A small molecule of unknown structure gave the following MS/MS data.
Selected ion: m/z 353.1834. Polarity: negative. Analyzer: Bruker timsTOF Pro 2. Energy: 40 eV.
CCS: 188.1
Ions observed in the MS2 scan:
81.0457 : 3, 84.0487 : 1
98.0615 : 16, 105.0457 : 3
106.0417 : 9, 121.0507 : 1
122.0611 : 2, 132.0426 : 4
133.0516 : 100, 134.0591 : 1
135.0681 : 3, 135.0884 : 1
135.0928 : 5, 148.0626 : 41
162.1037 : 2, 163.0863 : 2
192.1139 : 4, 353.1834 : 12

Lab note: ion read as [M-H]-, so M = 353.1834 + 1.0073 = 354.1907 Da.
Taking C17H22N8O from the 45 candidates at 10 ppm (-2.8 ppm error, RDBE 11).
Subformula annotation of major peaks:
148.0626 C6H6N5-, loss of C11H15N3O
135.0928 C8H11N2-, loss of C9H10N6O
133.0516 C6H5N4-, loss of C11H16N4O
106.0417 C5H4N3-, loss of C12H17N5O
98.0615 C5H8NO-, loss of C12H13N7
What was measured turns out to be Cc1nnc2ccc(NCC3CCC(=O)N(C)C3c3cnn(C)c3)nn12, i.e. C17H22N8O.
